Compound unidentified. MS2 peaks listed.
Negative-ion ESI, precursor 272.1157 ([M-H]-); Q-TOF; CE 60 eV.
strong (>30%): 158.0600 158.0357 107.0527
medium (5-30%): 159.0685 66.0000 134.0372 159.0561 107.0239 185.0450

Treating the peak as [M-H]- leaves a neutral of 272.1157 + 1.0073 = 273.1230 Da.
Q: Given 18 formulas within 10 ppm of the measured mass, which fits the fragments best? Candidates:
C13H15N5O2 +1.5 ppm, 88%
C10H19ClF3N3 +3.7 ppm, 73%
C8H15F4N5O +6.2 ppm, 53%
C7H17F2N5O4 -6.9 ppm, 61%
C8H21FN3O4P -8.8 ppm, 69%
Only C13H15N5O2 explains m/z 134.0372, assigning it to C6H4N3O-; C10H19ClF3N3 does not.
Fragment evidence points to C13H15N5O2; deviation +1.5 ppm, 9 rings plus double bonds.
Fragments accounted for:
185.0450 C9H5N4O-, loss of morpholine (C4H9NO)
159.0685 C8H7N4-, loss of C5H7NO2
159.0561 C9H7N2O-, loss of C4H7N3O
158.0357 C8H4N3O-, loss of C5H10N2O
134.0372 C6H4N3O-, loss of C7H10N2O
66.0000 C3NO-, loss of C10H14N4O
These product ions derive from O=C(Nc1ccc(-n2cccn2)nc1)N1CCOCC1, molecular formula C13H15N5O2.
